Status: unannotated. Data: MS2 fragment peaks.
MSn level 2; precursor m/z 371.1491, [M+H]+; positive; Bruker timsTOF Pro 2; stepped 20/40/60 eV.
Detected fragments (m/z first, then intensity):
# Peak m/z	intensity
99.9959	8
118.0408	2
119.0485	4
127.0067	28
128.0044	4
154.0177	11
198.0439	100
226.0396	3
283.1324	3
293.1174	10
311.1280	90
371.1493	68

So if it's [M+H]+, the molecule itself is 371.1491 - 1.0073 = 370.1418 Da.
Accurate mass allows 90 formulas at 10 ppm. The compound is C16H23ClN4O4 (+2.8 ppm, 7 rings plus double bonds).
So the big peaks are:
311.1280 C14H20ClN4O2+, loss of C2H4O2
293.1174 C14H18ClN4O+, loss of C2H6O3
283.1324 C13H20ClN4O+, loss of C3H4O3
198.0439 C8H9ClN3O+, loss of C8H15NO3
154.0177 C6H5ClN3+, loss of C10H19NO4
Conclusion: methyl 2-{[5-chloro-2-(morpholin-4-yl)pyrimidin-4-yl]formamido}-4-methylpentanoate, C16H23ClN4O4, C(=O)(OC)C(CC(C)C)NC(=O)c1nc(N2CCOCC2)ncc1Cl.
